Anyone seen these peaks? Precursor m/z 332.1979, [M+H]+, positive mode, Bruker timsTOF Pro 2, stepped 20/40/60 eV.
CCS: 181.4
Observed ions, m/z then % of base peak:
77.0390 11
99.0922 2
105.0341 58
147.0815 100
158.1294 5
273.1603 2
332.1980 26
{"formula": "C18H25N3O3", "rdbe": "8", "smiles": "CNC(=O)CN1CCN(C(=O)C2(c3ccccc3)CCCO2)CC1"}
